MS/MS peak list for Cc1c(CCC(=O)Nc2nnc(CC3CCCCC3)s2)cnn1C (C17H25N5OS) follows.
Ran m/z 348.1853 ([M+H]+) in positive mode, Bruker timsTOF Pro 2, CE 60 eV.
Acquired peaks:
(75.0016,242)
(81.0699,62) "C6H9+"
(83.0847,28) "C6H11+"
(97.0761,89) "C5H9N2+"
(109.0764,999) "C6H9N2+"
(116.0273,42) "C3H6N3S+"
(156.0841,49)
(198.1062,188) "C9H16N3S+"
